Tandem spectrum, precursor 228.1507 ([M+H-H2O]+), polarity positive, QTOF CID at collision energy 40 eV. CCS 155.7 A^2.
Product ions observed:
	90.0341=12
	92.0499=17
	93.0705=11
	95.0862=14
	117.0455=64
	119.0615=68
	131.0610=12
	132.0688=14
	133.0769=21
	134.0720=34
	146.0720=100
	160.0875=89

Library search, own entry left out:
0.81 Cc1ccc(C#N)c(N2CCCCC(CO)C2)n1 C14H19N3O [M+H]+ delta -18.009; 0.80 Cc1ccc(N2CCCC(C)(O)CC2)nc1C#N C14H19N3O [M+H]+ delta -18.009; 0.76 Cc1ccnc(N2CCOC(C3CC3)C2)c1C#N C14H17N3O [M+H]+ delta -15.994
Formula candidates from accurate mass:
C11H20FN3O2 (+0.1 ppm), C14H19N3O (+4.8 ppm), C11H23N3OS (-9.0 ppm); 5 CHNOPSFCl formulas within 10 ppm
Which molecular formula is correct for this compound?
C14H19N3O
Groups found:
alcohol; nitrile; pyridine
Deduced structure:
Cc1ccnc(N2CCCC(C)(O)CC2)c1C#N
